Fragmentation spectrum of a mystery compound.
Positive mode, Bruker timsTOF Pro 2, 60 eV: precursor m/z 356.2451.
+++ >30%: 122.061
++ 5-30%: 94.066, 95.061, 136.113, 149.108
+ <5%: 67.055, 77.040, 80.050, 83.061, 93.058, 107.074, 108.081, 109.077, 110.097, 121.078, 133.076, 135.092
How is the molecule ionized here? [M+H]+. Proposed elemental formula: C20H29N5O. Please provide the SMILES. Cc1ccc(C(=O)NCC2CCCN(C3CC3)C2c2ccnn2C)n1C.
